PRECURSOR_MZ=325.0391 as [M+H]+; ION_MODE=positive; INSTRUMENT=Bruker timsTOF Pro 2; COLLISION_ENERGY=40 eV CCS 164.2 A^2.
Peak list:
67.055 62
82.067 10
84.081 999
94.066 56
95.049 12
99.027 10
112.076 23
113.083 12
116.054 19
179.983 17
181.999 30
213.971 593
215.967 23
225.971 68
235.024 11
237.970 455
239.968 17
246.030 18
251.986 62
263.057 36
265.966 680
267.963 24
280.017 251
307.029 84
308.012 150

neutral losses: CH3NO (formamide (or NH3 + CO)) to 280.017
formula: C12H12ClF3N2OS
smiles: O=C1NCCCCC1Sc1ncc(C(F)(F)F)cc1Cl
name: 3-{[3-chloro-5-(trifluoromethyl)pyridin-2-yl]sulfanyl}azepan-2-one
